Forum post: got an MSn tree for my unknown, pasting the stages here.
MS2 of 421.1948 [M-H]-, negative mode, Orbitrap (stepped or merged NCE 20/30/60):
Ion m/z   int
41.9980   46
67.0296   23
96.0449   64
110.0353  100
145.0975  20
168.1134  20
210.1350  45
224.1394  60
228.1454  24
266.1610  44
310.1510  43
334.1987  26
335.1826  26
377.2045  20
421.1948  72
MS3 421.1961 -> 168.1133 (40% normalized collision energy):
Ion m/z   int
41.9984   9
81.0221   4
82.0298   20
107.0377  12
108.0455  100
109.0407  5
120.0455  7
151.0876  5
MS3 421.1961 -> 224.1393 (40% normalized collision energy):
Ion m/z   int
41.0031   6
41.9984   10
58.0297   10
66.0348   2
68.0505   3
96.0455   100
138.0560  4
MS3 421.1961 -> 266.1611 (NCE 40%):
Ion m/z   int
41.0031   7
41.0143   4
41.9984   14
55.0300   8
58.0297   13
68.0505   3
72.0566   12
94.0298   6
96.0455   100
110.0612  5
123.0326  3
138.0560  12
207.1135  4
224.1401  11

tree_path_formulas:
C17H25N8O5- -(C9H11N5O4)-> C8H14N3O-
C17H25N8O5- -(C6H7N5O3)-> C11H18N3O2-
C17H25N8O5- -(C5H5N3O3)-> C12H20N5O2-
formula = C17H26N8O5
smiles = CN(CCC(N)CC(=O)NC1C=CC(n2ccc(N)nc2=O)OC1C(=O)O)C(=N)N
name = Blasticidin S
main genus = Streptomyces
